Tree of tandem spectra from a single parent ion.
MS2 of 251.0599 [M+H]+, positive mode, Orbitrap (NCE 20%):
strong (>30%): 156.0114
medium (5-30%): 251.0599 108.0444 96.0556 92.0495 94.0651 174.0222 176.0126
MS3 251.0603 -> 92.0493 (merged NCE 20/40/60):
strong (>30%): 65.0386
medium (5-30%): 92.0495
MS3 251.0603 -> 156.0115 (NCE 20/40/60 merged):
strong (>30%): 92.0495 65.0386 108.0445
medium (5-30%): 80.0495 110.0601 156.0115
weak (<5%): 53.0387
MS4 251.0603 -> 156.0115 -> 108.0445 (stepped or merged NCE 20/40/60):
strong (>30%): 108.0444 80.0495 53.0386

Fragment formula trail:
C10H11N4O2S+ -(C4H5N3O2S)-> C6H6N+
C10H11N4O2S+ -(C4H5N3)-> C6H6NO2S+ -(OS)-> C6H6NO+
- Molecular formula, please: C10H10N4O2S
- How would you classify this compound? Benzenesulfonamides
- Compound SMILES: Nc1ccc(S(=O)(=O)Nc2ncccn2)cc1
- Can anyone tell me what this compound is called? sulfadiazine
